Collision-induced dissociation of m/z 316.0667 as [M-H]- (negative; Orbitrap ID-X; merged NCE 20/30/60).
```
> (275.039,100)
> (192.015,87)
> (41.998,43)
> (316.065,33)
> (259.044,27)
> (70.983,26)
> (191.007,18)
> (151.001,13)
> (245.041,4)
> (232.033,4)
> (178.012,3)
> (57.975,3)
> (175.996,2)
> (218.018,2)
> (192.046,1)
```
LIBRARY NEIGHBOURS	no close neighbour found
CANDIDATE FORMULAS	C10H17F2NO6S (-1.5 ppm), C14H12FN5OS (-2.2 ppm), C14H18ClFNO2P (-2.5 ppm), C9H15N7O2S2 (+3.5 ppm), C9H15F3N3O4P (-3.9 ppm); 27 CHNOPSFCl formulas within 5 ppm
FORMULA	C14H12FN5OS
RDBE	11
CLASS	Azoles / Thiazoles
SMILES	N(Nc1nc(-c2ccc(F)cc2)cs1)=C(C)c1nonc1C
NAME	N-[4-(4-Fluoro-phenyl)-3H-thiazol-2-ylidene]-N'-[1-(4-methyl-furazan-3-yl)-ethylidene]-hydrazine
